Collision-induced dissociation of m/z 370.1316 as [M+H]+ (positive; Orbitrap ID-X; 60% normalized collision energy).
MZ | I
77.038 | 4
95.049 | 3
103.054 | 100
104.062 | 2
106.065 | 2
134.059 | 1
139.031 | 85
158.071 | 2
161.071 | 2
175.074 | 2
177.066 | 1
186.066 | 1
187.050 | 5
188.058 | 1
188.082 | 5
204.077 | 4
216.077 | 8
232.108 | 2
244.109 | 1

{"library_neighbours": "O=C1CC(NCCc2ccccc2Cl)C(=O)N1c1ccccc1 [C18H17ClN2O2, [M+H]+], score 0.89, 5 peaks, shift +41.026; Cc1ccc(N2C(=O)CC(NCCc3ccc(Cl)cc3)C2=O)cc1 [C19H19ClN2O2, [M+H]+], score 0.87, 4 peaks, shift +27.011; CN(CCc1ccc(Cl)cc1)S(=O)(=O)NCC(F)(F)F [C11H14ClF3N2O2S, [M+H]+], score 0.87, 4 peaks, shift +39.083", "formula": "C20H20ClN3O2", "precursor_ion": "C20H21ClN3O2+", "fragments": "216.077 C11H10N3O2+, 204.077 C10H10N3O2+, 188.082 C10H10N3O+, 187.050 C10H7N2O2+, 139.031 C8H8Cl+, 103.054 C8H7+, 77.038 C6H5+", "diagnostic_ions": "77.038 = phenyl", "groups": "benzene ring, aryl chloride", "smiles": "CCOc1ccccc1-n1ccnc(NCCc2ccc(Cl)cc2)c1=O", "name": "3-{[2-(4-chlorophenyl)ethyl]amino}-1-(2-ethoxyphenyl)-1,2-dihydropyrazin-2-one"}
